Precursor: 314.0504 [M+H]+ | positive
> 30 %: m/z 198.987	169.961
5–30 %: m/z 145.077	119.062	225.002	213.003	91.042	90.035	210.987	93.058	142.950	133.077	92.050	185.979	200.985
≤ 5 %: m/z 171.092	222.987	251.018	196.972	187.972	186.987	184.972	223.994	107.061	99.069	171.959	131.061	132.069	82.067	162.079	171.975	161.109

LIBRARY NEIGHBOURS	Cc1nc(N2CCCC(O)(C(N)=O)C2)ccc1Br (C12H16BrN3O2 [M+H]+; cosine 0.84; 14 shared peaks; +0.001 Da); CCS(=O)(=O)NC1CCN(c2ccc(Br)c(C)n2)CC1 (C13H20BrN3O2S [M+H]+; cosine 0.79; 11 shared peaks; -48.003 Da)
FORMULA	C12H16BrN3O2
PRECURSOR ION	C12H17BrN3O2+
FRAGMENTS	198.987 C7H8BrN2+, 169.961 C6H5BrN+, 145.077 C9H9N2+
SMILES	Cc1cnc(N2CCCC(O)(C(N)=O)C2)c(Br)c1
NAME	1-(3-bromo-5-methylpyridin-2-yl)-3-hydroxypiperidine-3-carboxamide
INSTRUMENT	Bruker timsTOF Pro 2
COLLISION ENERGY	60 eV
CCS	156.3
